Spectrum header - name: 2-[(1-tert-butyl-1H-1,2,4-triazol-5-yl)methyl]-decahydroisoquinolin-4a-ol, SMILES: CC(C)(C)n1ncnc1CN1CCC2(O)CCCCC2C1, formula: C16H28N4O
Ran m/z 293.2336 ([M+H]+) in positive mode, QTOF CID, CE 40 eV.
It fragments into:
82.041 3 C3H4N3+
109.102 6 C8H13+
111.067 23 C4H7N4+
121.102 3 C9H13+
136.112 2 C9H14N+
137.120 9 C9H15N+
138.128 10 C9H16N+
150.128 100 C10H16N+
168.139 98 C10H18NO+
219.161 11 C12H19N4+
